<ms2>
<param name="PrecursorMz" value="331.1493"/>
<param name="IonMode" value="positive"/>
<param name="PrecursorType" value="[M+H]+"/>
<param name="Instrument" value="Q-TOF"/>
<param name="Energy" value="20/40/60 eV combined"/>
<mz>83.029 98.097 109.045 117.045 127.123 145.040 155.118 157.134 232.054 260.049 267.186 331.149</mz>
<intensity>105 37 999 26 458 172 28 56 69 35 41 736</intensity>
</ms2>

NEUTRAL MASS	330.1413
PRECURSOR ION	C15H24FN2O3S+
FRAGMENTS	157.134 C8H17N2O+, 127.123 C7H15N2+, 109.045 C7H6F+
FORMULA	C15H23FN2O3S
SMILES	CCC(CO)N1CCN(S(=O)(=O)Cc2cccc(F)c2)CC1
